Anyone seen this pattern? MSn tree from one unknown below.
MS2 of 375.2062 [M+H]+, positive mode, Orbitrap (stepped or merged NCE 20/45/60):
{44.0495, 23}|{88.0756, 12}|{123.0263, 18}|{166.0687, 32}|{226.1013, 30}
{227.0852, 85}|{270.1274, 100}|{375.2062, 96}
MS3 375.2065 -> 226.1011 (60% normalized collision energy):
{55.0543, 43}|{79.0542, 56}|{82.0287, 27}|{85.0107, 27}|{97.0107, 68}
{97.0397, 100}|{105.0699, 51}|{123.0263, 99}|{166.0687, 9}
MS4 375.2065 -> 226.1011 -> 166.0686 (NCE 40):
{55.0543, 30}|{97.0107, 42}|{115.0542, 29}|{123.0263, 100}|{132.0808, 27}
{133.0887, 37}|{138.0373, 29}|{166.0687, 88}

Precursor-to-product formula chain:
C16H31N4O4S+ -(C6H15NO3)-> C10H16N3OS+ -(CH4N2O)-> C9H12NS+
Question: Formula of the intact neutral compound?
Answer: C16H30N4O4S
Question: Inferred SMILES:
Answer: NCCOCCOCCNC(=O)CCCCC1SCC2NC(=O)NC21
